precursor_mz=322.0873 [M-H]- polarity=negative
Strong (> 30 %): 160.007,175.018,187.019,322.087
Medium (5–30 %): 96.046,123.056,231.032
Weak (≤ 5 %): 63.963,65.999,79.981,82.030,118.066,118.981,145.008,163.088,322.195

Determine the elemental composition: C14H17N3O4S. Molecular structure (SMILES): c1cccc(CC(NS(=O)(=O)c2c(C)noc2C)C(N)=O)c1. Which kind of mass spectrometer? Bruker timsTOF Pro 2. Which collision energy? 20/40/60 eV combined. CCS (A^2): 166.8.
